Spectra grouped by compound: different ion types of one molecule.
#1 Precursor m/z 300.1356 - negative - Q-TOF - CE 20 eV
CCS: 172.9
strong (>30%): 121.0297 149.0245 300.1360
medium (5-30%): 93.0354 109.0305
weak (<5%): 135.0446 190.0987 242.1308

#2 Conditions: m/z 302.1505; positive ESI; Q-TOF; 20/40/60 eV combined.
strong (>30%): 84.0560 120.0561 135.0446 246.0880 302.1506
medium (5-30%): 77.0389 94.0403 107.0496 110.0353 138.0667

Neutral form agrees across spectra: 301.1429 from 300.1356 as [M-H]-; 301.1432 from 302.1505 as [M+H]+.
1. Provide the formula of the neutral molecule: C16H19N3O3
2. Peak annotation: from the [M+H]+ precursor, 246.0880 C12H12N3O3+, 138.0667 C6H8N3O+, 135.0446 C8H7O2+, 120.0561 C6H6N3+, 84.0560 C3H6N3+
3. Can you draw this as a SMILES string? CC(C)Cn1nccc1NC(=O)C1COc2ccccc2O1
